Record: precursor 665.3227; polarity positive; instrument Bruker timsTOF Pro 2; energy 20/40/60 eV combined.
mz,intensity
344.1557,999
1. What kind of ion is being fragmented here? [2M+Na]+
2. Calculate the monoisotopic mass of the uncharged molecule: 321.1664
3. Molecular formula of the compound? C14H22F3N3O2
